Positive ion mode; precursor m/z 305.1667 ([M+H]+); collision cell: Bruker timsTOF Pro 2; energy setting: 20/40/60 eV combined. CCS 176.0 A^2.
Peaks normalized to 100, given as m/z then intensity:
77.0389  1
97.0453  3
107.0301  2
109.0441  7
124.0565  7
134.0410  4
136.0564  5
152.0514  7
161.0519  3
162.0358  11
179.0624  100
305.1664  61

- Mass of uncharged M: 304.1587
- Molecular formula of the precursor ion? C17H22FN2O2+
- Fragment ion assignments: 179.0624 C9H8FN2O+, 162.0358 C9H5FNO+, 109.0441 C7H6F+
- Composition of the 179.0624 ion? C9H8FN2O+
- Product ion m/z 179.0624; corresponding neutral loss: C8H14O
- Are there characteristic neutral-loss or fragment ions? 109.0441 = fluorobenzyl
- MolecularFormula: C17H21FN2O2
- Unsaturation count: 8
- Detected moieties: alcohol; benzene ring; pyrimidine; aryl fluoride
- Structure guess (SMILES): Cc1cc2c(=O)n(CC(O)CC3CCCC3)cnc2cc1F
